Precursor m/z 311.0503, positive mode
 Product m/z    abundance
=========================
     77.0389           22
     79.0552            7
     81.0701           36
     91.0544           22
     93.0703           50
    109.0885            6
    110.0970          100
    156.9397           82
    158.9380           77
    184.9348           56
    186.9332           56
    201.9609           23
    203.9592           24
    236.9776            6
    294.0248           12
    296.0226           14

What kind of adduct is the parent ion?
[M+H]+
Monoisotopic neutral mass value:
310.0429
Which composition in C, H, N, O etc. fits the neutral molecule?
C12H15BrN4O
2D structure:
C12(N)CCCC1CN(C(=O)c1ncc(Br)cn1)C2
Chemical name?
2-(5-bromopyrimidine-2-carbonyl)-octahydrocyclopenta[c]pyrrol-3a-amine
MS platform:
Bruker timsTOF Pro 2
CE:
40 eV
CCS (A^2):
159.4
